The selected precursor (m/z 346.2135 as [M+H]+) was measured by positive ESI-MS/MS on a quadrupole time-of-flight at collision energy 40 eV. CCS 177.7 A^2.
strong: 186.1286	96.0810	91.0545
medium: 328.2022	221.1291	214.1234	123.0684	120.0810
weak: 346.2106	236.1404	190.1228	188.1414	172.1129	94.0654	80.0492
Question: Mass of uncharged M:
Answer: 345.2052
Question: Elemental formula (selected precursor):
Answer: C19H28N3O3+
Question: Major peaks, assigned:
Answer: 328.2022 C19H26N3O2+, 221.1291 C12H17N2O2+, 214.1234 C14H16NO+, 186.1286 C13H16N+, 123.0684 C7H9NO+, 120.0810 C8H10N+, 96.0810 C6H10N+, 91.0545 C7H7+
Question: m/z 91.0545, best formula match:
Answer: C7H7+
Question: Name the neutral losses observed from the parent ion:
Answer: H2O (water) to 328.2022
Question: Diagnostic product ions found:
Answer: 91.0545 = benzyl/tropylium
Question: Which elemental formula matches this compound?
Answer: C19H27N3O3
Question: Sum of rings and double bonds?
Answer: 8
Question: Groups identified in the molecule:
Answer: amide; lactam; alcohol; tertiary amine; benzene ring; piperidine
Question: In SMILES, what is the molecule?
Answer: c1ccc(CN2CCCC(O)(CC(=O)N3CCNC(=O)CC3)C2)cc1
